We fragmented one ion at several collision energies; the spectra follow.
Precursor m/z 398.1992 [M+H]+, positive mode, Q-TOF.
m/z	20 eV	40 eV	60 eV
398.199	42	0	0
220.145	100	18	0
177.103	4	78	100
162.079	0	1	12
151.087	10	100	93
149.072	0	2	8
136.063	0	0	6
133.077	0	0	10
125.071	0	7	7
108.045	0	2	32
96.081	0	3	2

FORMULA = C21H24FN5O2
SMILES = COc1ccnc(N2CCN(C(C)c3nc(-c4ccc(F)c(C)c4)no3)CC2)c1
